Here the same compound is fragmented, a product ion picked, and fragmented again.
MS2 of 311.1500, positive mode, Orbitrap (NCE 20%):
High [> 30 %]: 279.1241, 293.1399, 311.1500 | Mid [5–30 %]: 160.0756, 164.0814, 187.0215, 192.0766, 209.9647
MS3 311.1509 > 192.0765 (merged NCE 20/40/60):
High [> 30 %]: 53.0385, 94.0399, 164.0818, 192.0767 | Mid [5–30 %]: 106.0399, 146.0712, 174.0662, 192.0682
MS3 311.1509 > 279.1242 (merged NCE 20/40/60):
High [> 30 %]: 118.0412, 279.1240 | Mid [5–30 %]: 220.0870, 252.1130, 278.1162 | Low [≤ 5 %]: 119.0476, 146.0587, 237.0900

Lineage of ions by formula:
C17H19N4O2+ -(CH4O)-> C16H15N4O+
Adduct: [M+H]+
Formula: C17H18N4O2
Smiles: c1(C)ccc(OC)c(NC(=O)c2cc(CC)n3nccc3n2)c1
Name: 7-ETHYL-N-(2-METHOXY-5-METHYLPHENYL)PYRAZOLO[1,5-A]PYRIMIDINE-5-CARBOXAMIDE
